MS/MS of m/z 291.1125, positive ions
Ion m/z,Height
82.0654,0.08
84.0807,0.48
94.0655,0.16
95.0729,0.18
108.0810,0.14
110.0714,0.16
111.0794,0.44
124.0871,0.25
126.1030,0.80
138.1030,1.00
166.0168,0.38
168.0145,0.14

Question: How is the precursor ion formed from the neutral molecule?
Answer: [M+H]+
Question: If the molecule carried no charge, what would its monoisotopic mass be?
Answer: 290.1047
Question: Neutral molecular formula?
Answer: C13H15ClN6
Question: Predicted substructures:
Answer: nitrile, pyridine, aryl chloride
Question: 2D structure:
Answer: CC(C)c1nnc(CNc2ncc(C#N)cc2Cl)n1C
Question: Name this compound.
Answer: 5-chloro-6-({[4-methyl-5-(propan-2-yl)-4H-1,2,4-triazol-3-yl]methyl}amino)pyridine-3-carbonitrile
Question: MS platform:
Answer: Bruker timsTOF Pro 2
Question: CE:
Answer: 40 eV
Question: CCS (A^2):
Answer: 172.1
